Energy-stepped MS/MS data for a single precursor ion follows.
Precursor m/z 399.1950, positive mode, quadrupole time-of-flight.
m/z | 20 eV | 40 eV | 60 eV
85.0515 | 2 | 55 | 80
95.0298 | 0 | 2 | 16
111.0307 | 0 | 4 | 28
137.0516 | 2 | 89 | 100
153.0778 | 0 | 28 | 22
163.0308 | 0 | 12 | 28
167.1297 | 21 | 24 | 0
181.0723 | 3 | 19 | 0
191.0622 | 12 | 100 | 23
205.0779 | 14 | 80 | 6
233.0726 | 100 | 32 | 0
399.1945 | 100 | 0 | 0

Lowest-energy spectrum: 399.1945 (C20H24FN6O2+) on top. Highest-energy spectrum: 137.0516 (C7H6FN2+) on top.
ADDUCT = [M+H]+
FRAGMENTS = 233.0726 C12H10FN2O2+, 205.0779 C11H10FN2O+, 191.0622 C10H8FN2O+, 163.0308 C8H4FN2O+, 137.0516 C7H6FN2+, 111.0307 C3H3N4O+, 95.0298 C6H4F+, 85.0515 C2H5N4+
FORMULA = C20H23FN6O2
SMILES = O=C(CCCc1nc(-c2ccc(F)cc2)no1)Nc1ncn(C2CCCCC2)n1
